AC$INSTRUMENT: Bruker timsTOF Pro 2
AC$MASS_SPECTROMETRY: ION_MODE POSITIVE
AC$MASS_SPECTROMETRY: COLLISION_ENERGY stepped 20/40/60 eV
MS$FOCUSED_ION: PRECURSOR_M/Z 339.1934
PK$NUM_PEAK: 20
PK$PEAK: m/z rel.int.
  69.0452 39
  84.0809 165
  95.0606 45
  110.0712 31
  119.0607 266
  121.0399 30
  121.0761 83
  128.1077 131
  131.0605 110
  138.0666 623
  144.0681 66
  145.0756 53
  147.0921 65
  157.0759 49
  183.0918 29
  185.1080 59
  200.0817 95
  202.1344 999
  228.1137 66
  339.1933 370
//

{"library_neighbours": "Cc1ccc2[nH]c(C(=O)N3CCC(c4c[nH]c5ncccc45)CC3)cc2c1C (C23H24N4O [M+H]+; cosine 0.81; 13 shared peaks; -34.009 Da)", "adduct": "[M+H]+", "candidate_formulas": "C20H25F3O (+1.1 ppm), C18H22N6O (+1.8 ppm), C23H24F2 (+4.5 ppm), C15H28F2N2O2S (+6.4 ppm); 36 CHNOPSFCl formulas within 10 ppm", "formula": "C18H22N6O", "fragments": "202.1344 C12H16N3+, 138.0666 C6H8N3O+, 119.0607 C7H7N2+", "diagnostic_ions": "84.0809 = tetrahydropyridinium (piperidine type)", "smiles": "Cc1n[nH]c(C)c1NC(=O)N1CCC(c2c[nH]c3ncccc23)CC1"}
